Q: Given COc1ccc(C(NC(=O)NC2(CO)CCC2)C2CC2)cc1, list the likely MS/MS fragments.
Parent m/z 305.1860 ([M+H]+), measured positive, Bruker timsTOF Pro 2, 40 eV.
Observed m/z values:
S 30-100%: 146.073; 161.097 | M 5-30%: 91.055; 105.070; 107.050; 119.050; 121.065; 128.062; 129.071; 131.050; 131.086; 133.065 | W 0-5%: 127.055; 144.058; 145.065; 159.081
Collision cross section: 172.2
